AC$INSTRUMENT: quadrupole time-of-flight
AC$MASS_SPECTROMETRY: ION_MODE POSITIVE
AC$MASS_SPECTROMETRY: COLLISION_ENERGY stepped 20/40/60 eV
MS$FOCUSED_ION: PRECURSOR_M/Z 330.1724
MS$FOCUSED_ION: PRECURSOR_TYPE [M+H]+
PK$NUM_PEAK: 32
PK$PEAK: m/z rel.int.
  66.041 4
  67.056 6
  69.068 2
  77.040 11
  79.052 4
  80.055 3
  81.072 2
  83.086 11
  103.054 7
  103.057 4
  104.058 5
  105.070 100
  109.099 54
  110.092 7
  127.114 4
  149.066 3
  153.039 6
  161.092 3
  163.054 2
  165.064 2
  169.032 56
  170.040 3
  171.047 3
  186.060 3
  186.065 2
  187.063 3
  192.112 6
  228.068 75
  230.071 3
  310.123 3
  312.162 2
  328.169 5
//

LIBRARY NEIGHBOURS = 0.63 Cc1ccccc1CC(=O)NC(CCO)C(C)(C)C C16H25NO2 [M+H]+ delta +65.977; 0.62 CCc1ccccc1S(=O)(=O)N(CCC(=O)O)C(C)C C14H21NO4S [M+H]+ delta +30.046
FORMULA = C16H27NO4S
FRAGMENTS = 228.068 C10H14NO3S+, 169.032 C8H9O2S+, 105.070 C8H9+, 83.086 C6H11+, 77.040 C6H5+
SMILES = Cc1ccc(C)c(S(=O)(=O)NC(CO)CC(O)C(C)(C)C)c1
